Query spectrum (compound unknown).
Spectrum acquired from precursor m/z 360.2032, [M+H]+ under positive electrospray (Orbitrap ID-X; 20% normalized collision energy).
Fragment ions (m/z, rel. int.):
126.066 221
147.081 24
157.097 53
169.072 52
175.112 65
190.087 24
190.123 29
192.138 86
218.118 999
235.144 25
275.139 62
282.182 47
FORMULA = C18H25N5O3
RDBE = 9
GROUPS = methoxy; aniline nitrogen; urea; benzene ring; piperidine
SMILES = COc1cccc(C2CCN(C(=O)NCc3nc(N(C)C)no3)CC2)c1
